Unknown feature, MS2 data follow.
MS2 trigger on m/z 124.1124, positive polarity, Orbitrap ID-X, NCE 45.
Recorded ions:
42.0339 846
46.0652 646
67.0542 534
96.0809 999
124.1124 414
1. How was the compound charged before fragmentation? [M+H-H2O]+
2. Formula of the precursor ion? C8H14N+
3. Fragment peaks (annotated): 96.0809 C6H10N+; 67.0542 C5H7+; 42.0339 C2H4N+
4. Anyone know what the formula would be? C8H15NO
5. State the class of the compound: Alkaloids and derivatives > Tropane alkaloids
6. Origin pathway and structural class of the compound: Alkaloids; Ornithine alkaloids
7. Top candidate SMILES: N1(C)C2CCC1CC(O)C2
8. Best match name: Tropine
